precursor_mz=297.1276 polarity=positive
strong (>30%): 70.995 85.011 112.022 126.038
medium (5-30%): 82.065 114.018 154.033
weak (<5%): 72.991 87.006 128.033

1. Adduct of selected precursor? [M+H]+
2. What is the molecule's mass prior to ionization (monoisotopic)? 296.1195
3. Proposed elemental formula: C14H20N2O3S
4. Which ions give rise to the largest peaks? 154.033 C7H8NOS+; 126.038 C6H8NS+; 112.022 C5H6NS+; 82.065 C5H8N+
5. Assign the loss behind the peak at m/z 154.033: C7H13NO2
6. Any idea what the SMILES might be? Cc1nc(CCC(=O)N2CCC(CC(=O)O)CC2)cs1
7. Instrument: Bruker timsTOF Pro 2
8. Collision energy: 60 eV
9. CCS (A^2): 171.1
